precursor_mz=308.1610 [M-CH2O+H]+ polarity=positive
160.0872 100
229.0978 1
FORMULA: C17H19N7O
SMILES: Cc1nc(NC2CC(=O)N(C)C2c2cccnc2)c2cnn(C)c2n1
INSTRUMENT: Bruker timsTOF Pro 2
COLLISION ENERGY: 20 eV
CCS: 165.6
